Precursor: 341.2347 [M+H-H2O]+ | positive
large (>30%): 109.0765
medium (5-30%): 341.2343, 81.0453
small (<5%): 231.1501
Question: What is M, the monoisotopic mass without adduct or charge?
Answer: 358.2369
Question: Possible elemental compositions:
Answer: C19H35ClN2O2 (-2.0 ppm), C11H32FN8O2P (+2.8 ppm), C20H30N4O2 (+3.1 ppm), C13H27FN10O (+7.4 ppm), C18H29F3N4 (+9.9 ppm); 22 CHNOPSFCl formulas within 10 ppm
Question: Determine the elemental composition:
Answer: C20H30N4O2
Question: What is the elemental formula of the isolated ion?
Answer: C20H29N4O+
Question: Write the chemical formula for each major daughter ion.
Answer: 109.0765 C6H9N2+; 81.0453 C4H5N2+
Question: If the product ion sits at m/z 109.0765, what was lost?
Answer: C14H20N2O
Question: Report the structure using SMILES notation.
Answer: C1CC(CN(C)C(=O)c2ccoc2C(C)C)C(c2cncn2C)N(C)C1
Question: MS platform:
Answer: Bruker timsTOF Pro 2
Question: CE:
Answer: 20/40/60 eV combined
Question: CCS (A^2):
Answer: 179.0
